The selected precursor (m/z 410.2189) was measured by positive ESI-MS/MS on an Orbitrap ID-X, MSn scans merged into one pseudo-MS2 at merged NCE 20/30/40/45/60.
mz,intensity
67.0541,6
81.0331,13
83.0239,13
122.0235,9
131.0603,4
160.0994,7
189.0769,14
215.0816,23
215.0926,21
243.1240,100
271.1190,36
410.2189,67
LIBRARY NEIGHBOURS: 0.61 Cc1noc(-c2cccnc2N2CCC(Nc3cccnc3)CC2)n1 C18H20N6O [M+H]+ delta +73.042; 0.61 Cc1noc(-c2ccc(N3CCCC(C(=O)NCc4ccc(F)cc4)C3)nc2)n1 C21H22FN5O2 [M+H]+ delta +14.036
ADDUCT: [M+H]+
FORMULA: C22H27N5O3
SMILES: Cc1noc(-c2ccc(N3CCCC(C(=O)NC(C)CCc4ccco4)C3)nc2)n1
